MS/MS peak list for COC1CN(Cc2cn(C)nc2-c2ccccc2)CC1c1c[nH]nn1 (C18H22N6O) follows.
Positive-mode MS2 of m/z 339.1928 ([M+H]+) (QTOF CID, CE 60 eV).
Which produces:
<peaks>
77.039   26 = C6H5+
103.054   68
115.054   47
116.051   34
117.070   9
127.055   41
128.056   21
129.059   12
130.066   100
140.050   11 = C10H6N+
142.066   8 = C10H8N+
143.073   16
144.081   31
154.066   25 = C11H8N+
155.062   24 = C10H7N2+
156.068   22 = C10H8N2+
171.092   33 = C11H11N2+
</peaks>
Collision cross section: 178.2
